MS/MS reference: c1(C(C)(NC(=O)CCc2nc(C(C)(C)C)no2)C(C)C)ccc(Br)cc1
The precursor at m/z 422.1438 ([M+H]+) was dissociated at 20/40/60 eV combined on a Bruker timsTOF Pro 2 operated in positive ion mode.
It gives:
m/z           intensità (%) assegnazione
=========================================
104.0622      15
168.9654      100
182.9814      56            C8H8Br+
198.1245      37            C9H16N3O2+
225.0278      98            C11H14Br+
CCS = 195.2
